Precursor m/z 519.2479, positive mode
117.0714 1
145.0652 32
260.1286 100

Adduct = [2M+H]+
Formula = C15H17NO3
Smiles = O=C(O)C1CCN(C(=O)c2ccc3c(c2)CCC3)C1
Instrument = Bruker timsTOF Pro 2
Collision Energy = stepped 20/40/60 eV
Ccs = 227.6
